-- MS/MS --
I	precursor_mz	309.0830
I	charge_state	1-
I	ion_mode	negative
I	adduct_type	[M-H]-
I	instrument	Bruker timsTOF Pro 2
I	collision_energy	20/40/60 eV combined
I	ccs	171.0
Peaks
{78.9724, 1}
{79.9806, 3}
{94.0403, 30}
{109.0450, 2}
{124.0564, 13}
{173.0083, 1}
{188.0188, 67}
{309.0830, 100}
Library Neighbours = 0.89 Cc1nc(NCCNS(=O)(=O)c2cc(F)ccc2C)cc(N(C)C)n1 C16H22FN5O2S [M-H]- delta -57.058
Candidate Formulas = C14H21Cl2FO2 (0.0 ppm), C13H15FN4O2S (+1.0 ppm), C21H11FN2 (-1.1 ppm); 59 CHNOPSFCl formulas within 10 ppm
Formula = C13H15FN4O2S
Smiles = Cc1cc(S(=O)(=O)NCCNc2ncccn2)ccc1F
Name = 4-fluoro-3-methyl-N-{2-[(pyrimidin-2-yl)amino]ethyl}benzene-1-sulfonamide
